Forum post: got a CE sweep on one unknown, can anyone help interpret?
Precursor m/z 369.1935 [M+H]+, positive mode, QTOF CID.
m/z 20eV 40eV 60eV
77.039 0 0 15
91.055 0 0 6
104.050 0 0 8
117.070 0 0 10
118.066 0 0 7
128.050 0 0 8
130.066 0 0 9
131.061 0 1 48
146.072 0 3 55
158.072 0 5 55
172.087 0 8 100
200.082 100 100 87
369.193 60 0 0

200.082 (C11H10N3O+) is most intense at low collision energy but is overtaken by 172.087 (C10H10N3+) at high collision energy.
FRAGMENTS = 200.082 C11H10N3O+; 172.087 C10H10N3+; 158.072 C9H8N3+; 146.072 C8H8N3+; 77.039 C6H5+
FORMULA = C20H24N4O3
SMILES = O=C(O)C1CC2CCCCC2N1C(=O)CCc1nncn1-c1ccccc1
NAME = 1-[3-(4-phenyl-4H-1,2,4-triazol-3-yl)propanoyl]-octahydro-1H-indole-2-carboxylic acid
